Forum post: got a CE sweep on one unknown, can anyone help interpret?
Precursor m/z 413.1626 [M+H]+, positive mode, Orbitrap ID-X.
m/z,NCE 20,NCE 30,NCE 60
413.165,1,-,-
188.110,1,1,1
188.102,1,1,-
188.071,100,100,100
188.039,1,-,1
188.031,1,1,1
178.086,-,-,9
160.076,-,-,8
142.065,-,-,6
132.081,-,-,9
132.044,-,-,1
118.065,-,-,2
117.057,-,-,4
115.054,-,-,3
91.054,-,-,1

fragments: 188.071 C11H10NO2+
formula: C23H25ClN2O3
smiles: CN1C(=O)CCc2cc(C(=O)NCC3(c4ccc(Cl)cc4)CCOCC3)ccc21
